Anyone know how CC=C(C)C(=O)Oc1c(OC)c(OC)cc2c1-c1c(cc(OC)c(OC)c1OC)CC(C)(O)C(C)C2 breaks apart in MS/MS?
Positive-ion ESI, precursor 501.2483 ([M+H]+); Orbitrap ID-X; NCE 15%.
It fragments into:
strong (>30%): 401.1959 [C23H29O6+] 483.2374 [C28H35O7+]
medium (5-30%): 83.0487 [C5H7O+] 337.1436 [C21H21O4+] 369.1694 [C22H25O5+] 370.1773 [C22H26O5+]
weak (<5%): 341.1743 [C21H25O4+] 345.1333 [C19H21O6+] 359.1490 [C20H23O6+] 427.1749 [C24H27O7+] 451.2113 [C27H31O6+]
